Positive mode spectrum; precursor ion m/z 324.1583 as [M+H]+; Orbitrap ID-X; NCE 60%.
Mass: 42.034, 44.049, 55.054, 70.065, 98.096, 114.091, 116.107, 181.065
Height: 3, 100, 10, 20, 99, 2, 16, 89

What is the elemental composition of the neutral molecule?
C20H21NO3
Contained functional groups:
ester; tertiary amine; benzene ring; piperidine
Give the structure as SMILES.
CN1CCC(OC(=O)C2c3ccccc3Oc3ccccc32)CC1
